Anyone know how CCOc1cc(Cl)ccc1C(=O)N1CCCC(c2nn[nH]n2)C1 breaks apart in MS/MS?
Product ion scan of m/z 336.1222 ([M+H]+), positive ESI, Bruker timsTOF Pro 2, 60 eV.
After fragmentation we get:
72.9848	97
91.0548	168	C7H7+
99.0002	594	C5H4Cl+
101.0388	33	C8H5+
102.0468	47	C8H6+
119.0497	40	C8H7O+
120.0575	83
126.9950	340	C6H4ClO+
137.0158	30	C8H6Cl+
154.9900	999	C7H4ClO2+
155.0265	32	C8H8ClO+
165.0105	110	C9H6ClO+
